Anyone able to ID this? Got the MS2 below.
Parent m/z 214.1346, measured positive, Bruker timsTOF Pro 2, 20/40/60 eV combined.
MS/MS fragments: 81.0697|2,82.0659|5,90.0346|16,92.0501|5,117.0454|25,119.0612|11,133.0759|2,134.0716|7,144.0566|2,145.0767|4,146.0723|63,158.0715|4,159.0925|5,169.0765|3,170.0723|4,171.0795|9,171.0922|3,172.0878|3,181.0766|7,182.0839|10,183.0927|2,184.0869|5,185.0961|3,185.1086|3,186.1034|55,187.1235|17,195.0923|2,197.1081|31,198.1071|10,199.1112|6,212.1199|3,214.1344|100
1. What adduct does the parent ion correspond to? [M+H-CH3OH]+
2. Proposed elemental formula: C14H19N3O
3. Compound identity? 2-(3-methoxy-3-methylpiperidin-1-yl)-6-methylpyridine-3-carbonitrile
4. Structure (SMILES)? COC1(C)CCCN(c2nc(C)ccc2C#N)C1
